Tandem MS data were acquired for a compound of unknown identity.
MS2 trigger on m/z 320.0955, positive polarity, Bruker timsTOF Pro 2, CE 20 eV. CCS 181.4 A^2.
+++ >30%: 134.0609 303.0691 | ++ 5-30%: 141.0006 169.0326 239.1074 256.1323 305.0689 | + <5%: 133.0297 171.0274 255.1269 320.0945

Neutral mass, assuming [M+H]+: 320.0955 - 1.0073 = 319.0882 Da.
A 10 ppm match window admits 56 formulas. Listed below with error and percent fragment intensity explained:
C9H17N7O2S2 -0.9 ppm, 97%
C16H17NO4S +1.2 ppm, 100%
C11H18ClN5O2S +3.9 ppm, 100%
C10H18N5O3PS +4.5 ppm, 100%
C9H14FN7O3S +6.1 ppm, 100%
NOTE: C16H17NO4S and C11H18ClN5O2S tie on coverage -> reporting C16H17NO4S (+1.2 ppm, RDBE 9)
How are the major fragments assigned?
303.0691 C16H15O4S+, loss of ammonia (H3N)
169.0326 C8H9O2S+, loss of C8H9NO2
141.0006 C6H5O2S+, loss of C10H13NO2
134.0609 C8H8NO+, loss of C8H10O3S
Substructure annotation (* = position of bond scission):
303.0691 *C(=O)c1cccc(CS(=O)(=O)c2ccc(OCC)cc2)c1
141.0006 *c1ccc(S(*)(=O)=O)cc1
134.0609 *Cc1cccc(C(N)=O)c1
What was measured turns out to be CCOc1ccc(S(=O)(=O)Cc2cccc(C(N)=O)c2)cc1, i.e. C16H17NO4S.
